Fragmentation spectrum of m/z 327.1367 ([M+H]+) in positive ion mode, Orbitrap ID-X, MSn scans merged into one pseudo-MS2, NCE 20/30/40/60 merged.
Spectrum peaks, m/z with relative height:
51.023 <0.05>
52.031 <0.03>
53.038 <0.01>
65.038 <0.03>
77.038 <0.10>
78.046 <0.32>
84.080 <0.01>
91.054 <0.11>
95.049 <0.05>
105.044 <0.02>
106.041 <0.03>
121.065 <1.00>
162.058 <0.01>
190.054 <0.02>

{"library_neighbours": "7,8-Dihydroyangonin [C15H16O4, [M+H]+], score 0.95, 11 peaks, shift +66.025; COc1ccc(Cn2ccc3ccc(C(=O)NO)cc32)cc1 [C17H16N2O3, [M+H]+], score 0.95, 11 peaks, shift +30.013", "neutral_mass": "326.1300", "formula": "C15H22N2O4S", "fragments": "121.065 C8H9O+, 95.049 C6H7O+, 91.054 C7H7+, 78.046 C6H6+, 77.038 C6H5+", "diagnostic_ions": "121.065 = methoxybenzyl, 91.054 = benzyl/tropylium, 77.038 = phenyl", "groups": "amide, methoxy, sulfonamide, benzene ring, piperidine", "smiles": "c1cc(OC)ccc1CNC(=O)C1CCN(S(C)(=O)=O)CC1"}
